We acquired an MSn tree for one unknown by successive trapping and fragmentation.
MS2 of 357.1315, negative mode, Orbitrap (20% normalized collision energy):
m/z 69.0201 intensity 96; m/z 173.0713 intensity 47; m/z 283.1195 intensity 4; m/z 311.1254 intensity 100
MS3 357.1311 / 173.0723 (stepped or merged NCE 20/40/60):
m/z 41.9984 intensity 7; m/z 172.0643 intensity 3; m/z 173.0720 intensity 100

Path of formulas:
C16H17N6O4-, minus C6H8N4O3 gives C10H9N2O-
1. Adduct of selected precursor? [M+HCOO]-
2. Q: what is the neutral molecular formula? C15H16N6O2
3. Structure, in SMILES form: Cc1cc(=O)[nH]c2cc(NC(=O)CCCn3cnnn3)ccc12
